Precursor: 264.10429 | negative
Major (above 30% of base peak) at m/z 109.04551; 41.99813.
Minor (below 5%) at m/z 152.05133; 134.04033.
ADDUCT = [M-H]-
NEUTRAL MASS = 265.1114
CANDIDATE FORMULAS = C14H16FNO3 (+0.5 ppm), C11H21Cl2N3 (+1.2 ppm), C7H16FN7OS (-2.0 ppm); 10 CHNOPSFCl formulas within 5 ppm
FORMULA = C14H16FNO3
PRECURSOR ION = C14H15FNO3-
FRAGMENTS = 152.05133 C8H7FNO-; 109.04551 C7H6F-; 41.99813 CNO-
DIAGNOSTIC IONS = 41.99813 = cyanate
SMILES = Cc1cc(C(=O)N2CCCC(C(=O)O)C2)ccc1F
INSTRUMENT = Orbitrap ID-X
COLLISION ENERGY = NCE 60%
